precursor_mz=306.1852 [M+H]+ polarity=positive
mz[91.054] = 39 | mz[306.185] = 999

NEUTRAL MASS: 305.1780
CANDIDATE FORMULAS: C21H23NO (-0.1 ppm), C13H27N3O3S (+2.0 ppm), C18H24FNO2 (-3.9 ppm), C16H23F4N (+4.1 ppm); 9 CHNOPSFCl formulas within 5 ppm
FORMULA: C21H23NO
FRAGMENTS: 91.054 C7H7+
SMILES: CC1(C)CC(=O)C=C(N(Cc2ccccc2)c2ccccc2)C1
INSTRUMENT: Orbitrap ID-X
COLLISION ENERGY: NCE 20
